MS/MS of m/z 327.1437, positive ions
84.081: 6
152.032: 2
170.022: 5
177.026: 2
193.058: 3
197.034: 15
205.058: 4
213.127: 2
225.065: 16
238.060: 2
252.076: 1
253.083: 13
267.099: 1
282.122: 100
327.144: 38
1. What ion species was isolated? [M+H]+
2. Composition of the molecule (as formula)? C15H17F3N4O
3. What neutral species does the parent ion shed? CH3NO (formamide (or NH3 + CO)) to 282.122
4. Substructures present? amide, tertiary amine, aniline nitrogen, nitrile, benzene ring, piperazine, trifluoromethyl
5. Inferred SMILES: CC(C(N)=O)N1CCN(c2cc(C#N)ccc2C(F)(F)F)CC1
6. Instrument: Bruker timsTOF Pro 2
7. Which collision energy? 20/40/60 eV combined
8. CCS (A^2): 176.3
